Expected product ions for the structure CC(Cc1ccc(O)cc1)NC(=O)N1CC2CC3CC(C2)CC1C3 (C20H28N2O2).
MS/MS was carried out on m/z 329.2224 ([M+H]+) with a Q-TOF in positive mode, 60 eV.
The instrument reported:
67.054 84
77.039 277
79.054 285
81.070 89
91.054 178
93.070 368
105.070 46
107.049 999
107.086 152
121.101 33
133.101 34
135.081 47
135.117 271
150.128 59
152.143 156
178.123 32
CCS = 180.5
